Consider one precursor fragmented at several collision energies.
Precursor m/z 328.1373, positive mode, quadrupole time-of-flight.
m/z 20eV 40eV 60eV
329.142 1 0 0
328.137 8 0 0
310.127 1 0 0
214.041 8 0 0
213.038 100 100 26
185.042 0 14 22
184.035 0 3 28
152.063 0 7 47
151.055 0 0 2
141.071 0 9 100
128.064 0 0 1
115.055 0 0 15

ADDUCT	[M+H]+
FORMULA	C19H21NO2S
SMILES	C=CCC(CO)CNC(=O)c1cc2c(s1)-c1ccccc1CC2
